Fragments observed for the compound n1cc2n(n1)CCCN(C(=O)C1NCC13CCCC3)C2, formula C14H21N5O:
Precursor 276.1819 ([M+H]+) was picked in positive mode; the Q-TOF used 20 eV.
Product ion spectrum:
95.086 68 C7H11+
109.066 86 C7H9O+
110.097 116 C7H12N+
111.093 175 C6H11N2+
138.092 38 C8H12NO+
139.098 171 C6H11N4+
165.078 21 C7H9N4O+
219.150 106
231.150 41
247.156 538 C13H19N4O+
259.156 34 C14H19N4O+
276.182 999 C14H22N5O+
